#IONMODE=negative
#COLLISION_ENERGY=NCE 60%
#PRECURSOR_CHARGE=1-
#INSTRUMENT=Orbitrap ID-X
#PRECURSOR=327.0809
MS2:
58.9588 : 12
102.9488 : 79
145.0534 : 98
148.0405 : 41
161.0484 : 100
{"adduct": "[M-H]-", "neutral_mass": "328.0882", "candidate_formulas": "C17H16N2O3S (0.0 ppm), C9H18ClFN6O2S (-0.8 ppm), C11H17N6O2PS (+3.2 ppm), C10H10F6N6 (+3.2 ppm), C10H13FN8O2S (+4.7 ppm); 40 CHNOPSFCl formulas within 5 ppm", "formula": "C17H16N2O3S", "precursor_ion": "C17H15N2O3S-", "fragments": "145.0534 C9H7NO-", "smiles": "O=C1CCc2cc(S(=O)(=O)N3CCc4ccccc43)ccc2N1"}
